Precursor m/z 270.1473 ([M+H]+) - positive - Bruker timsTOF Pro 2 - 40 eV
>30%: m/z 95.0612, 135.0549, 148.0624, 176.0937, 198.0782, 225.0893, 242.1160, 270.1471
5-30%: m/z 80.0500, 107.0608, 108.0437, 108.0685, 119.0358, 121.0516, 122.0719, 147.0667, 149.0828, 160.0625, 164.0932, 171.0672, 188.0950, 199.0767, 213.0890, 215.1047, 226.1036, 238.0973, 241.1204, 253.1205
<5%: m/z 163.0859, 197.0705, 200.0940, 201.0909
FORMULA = C13H15N7
RDBE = 10
GROUPS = aniline nitrogen; imidazole; pyrimidine
SMILES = CCn1cnc2c(NCc3nccc(C)n3)ncnc21
